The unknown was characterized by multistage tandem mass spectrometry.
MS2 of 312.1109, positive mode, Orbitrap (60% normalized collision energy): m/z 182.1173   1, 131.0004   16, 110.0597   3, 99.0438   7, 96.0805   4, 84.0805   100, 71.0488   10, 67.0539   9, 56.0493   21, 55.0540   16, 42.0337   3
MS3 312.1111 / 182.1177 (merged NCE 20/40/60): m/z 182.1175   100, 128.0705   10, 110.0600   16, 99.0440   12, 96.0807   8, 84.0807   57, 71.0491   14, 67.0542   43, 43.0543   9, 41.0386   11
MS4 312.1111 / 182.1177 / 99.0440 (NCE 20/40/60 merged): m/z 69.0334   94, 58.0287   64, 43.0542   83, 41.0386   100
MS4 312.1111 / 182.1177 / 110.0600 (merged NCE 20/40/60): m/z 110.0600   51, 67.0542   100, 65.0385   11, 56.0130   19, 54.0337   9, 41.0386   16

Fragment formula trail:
C14H19ClN3O3+, minus C4H3ClN2O gives C10H16NO2+, minus C5H9N gives C5H7O2+
C14H19ClN3O3+, minus C4H3ClN2O gives C10H16NO2+, minus C4H8O gives C6H8NO+
adduct: [M+H]+
formula: C14H18ClN3O3
smiles: O=C(C1CCCO1)N1CCC(Oc2ncc(Cl)cn2)CC1
